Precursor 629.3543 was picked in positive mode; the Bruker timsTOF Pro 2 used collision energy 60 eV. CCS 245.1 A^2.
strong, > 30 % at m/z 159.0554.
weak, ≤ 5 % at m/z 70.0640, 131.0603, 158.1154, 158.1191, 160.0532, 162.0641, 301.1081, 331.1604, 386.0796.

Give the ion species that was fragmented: [2M+H]+
State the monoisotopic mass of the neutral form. 314.1743
Anyone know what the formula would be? C17H22N4O2
Structural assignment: Cc1c(C(=O)NC2CCN(C(=O)C(C)C)C2)ccc2[nH]ncc12
